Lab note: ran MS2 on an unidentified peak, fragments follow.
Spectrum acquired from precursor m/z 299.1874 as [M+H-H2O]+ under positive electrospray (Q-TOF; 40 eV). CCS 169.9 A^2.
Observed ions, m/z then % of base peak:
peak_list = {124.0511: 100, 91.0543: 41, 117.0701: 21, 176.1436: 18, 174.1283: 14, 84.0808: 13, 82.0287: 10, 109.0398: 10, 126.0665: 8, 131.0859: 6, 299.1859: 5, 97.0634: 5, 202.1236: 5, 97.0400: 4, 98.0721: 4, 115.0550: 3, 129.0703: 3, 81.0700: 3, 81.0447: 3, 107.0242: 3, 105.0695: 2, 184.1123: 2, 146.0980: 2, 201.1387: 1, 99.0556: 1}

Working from [M+H-H2O]+: M = 299.1874 + 17.0033 = 316.1907 Da.
There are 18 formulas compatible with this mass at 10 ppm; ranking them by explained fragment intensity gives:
C17H24N4O2 +2.4 ppm, 99%
C14H25FN4O3 -1.2 ppm, 95%
C14H28N4O2S -8.3 ppm, 94%
C9H26ClFN8O +1.5 ppm, 59%
Result: C17H24N4O2 explains the most MS/MS signal at +2.4 ppm, RDBE 8.
Working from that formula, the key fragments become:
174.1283 C12H16N+, loss of C5H7N3O
126.0665 C5H8N3O+, loss of C12H15N
124.0511 C5H6N3O+, loss of C12H17N
109.0398 C5H5N2O+, loss of C12H18N2
91.0543 C7H7+, loss of C10H16N4O
84.0808 C5H10N+, loss of C12H13N3O
82.0287 C4H4NO+, loss of C13H19N3
It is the C17H24N4O2 compound drawn as C1CN(CCN2CCNC2=O)CCN1C(=O)c1ccc(C)cc1.
